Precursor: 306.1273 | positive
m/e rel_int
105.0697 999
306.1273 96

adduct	[M+H]+
formula	C15H19N3O2S
rdbe	8
name	3-{[(2-methylphenyl)methyl]sulfanyl}-4-[(oxolan-2-yl)methyl]-4,5-dihydro-1H-1,2,4-triazol-5-one
smiles	Cc1ccccc1CSc1n[nH]c(=O)n1CC1CCCO1
instrument	Orbitrap ID-X
collision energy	NCE 20%
